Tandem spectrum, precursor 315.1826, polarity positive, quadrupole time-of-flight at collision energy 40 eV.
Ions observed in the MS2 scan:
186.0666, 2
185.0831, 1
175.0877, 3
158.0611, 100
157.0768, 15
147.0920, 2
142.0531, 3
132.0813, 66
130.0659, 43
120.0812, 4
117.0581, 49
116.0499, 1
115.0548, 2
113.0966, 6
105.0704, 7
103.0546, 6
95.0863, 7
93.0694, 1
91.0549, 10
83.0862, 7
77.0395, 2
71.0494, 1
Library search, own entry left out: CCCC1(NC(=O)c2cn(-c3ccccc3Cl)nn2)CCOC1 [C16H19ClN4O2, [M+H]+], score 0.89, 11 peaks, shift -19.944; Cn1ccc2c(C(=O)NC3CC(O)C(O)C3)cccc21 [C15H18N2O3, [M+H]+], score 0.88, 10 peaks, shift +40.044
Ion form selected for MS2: [M+H]+
Which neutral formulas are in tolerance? C14H23FN4O3 (-0.3 ppm), C17H22N4O2 (+3.3 ppm), C16H26O6 (+7.6 ppm); 27 CHNOPSFCl formulas within 10 ppm
Provide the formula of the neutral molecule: C17H22N4O2
Exercise: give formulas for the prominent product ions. 120.0812 C8H10N+; 113.0966 C7H13O+; 95.0863 C7H11+; 91.0549 C7H7+; 83.0862 C6H11+
Sum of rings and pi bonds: 9
Detected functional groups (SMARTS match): amide; benzene ring
Top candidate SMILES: CCCC1(NC(=O)c2cn(-c3ccc(C)cc3)nn2)CCOC1
Which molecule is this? 1-(4-methylphenyl)-N-(3-propyloxolan-3-yl)-1H-1,2,3-triazole-4-carboxamide
